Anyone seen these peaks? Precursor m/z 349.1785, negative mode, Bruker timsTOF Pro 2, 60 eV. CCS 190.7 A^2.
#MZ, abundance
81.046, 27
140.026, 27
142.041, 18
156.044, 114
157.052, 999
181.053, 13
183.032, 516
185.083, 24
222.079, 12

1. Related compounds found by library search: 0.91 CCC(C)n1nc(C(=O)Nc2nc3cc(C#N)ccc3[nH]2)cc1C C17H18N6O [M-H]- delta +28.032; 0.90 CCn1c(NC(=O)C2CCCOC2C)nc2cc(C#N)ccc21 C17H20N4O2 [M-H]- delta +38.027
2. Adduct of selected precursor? [M-H]-
3. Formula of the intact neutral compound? C19H22N6O
4. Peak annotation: 183.032 C9H3N4O-, 157.052 C8H5N4-
5. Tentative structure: CCC(C)n1nc(C(=O)Nc2nc3cc(C#N)ccc3n2CC)cc1C
